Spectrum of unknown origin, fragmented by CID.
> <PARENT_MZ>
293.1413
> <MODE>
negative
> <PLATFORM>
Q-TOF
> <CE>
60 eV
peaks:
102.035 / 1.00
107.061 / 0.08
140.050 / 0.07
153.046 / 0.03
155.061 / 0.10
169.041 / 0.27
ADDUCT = [M-H]-
NEUTRAL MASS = 294.1481
PRECURSOR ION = C17H17N4O-
FRAGMENTS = 169.041 C10H5N2O-; 155.061 C10H7N2-; 102.035 C7H4N-
FORMULA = C17H18N4O
RDBE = 11
GROUPS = amide, nitrile, benzene ring, imidazole
SMILES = CC(Cc1cnc[nH]1)C(=O)NC1(c2cccc(C#N)c2)CC1
